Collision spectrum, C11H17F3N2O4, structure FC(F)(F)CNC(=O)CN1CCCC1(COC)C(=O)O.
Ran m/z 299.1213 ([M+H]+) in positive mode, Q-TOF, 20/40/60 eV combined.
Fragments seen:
strong (>30%): 98.061 [C5H8NO+] 172.098 [C8H14NO3+] 253.117 [C10H16F3N2O2+] 299.122 [C11H18F3N2O4+]
medium (5-30%): 82.065 [C5H8N+] 94.066 [C6H8N+] 96.081 [C6H10N+] 113.084 [C6H11NO+] 114.092 [C6H12NO+] 126.092 [C7H12NO+] 140.071 221.090 [C9H12F3N2O+] 223.105 [C9H14F3N2O+] 267.096 [C10H14F3N2O3+]
weak (<5%): 70.065 [C4H8N+] 80.050 [C5H6N+] 110.061 [C6H8NO+] 112.076 [C6H10NO+] 122.060 [C7H8NO+] 144.103 [C7H14NO2+]
